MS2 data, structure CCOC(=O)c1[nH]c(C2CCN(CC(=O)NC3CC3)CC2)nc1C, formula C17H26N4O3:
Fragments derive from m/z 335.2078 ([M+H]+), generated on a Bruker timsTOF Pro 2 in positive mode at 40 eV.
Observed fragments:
96.082[5] / 161.072[21] / 204.114[100] / 289.167[4]
